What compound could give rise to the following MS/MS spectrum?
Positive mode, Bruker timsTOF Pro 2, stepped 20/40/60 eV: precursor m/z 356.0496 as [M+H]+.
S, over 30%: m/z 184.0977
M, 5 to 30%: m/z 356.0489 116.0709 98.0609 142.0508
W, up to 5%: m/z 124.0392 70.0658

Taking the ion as [M+H]+, the neutral mass is 356.0496 - 1.0073 = 355.0423 Da.
The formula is C15H18BrNO4 (+1.1 ppm, RDBE 7).
What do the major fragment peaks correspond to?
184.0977 C9H14NO3+, loss of C6H5BrO
142.0508 C6H8NO3+, loss of C9H11BrO
124.0392 C6H6NO2+, loss of C9H13BrO2
116.0709 C5H10NO2+, loss of C10H9BrO2
98.0609 C5H8NO+, loss of C10H11BrO3
Interpreted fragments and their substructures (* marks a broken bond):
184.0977 *CCCC(=O)N1CCC(C(=O)O)C1
142.0508 *C(=O)N1CCC(C(=O)O)C1
124.0392 *C(=O)C1CCN(C(*)=O)C1
116.0709 *N1CCC(C(=O)O)C1
Match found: C15H18BrNO4 / C(CCOc1ccccc1Br)C(=O)N1CCC(C(=O)O)C1
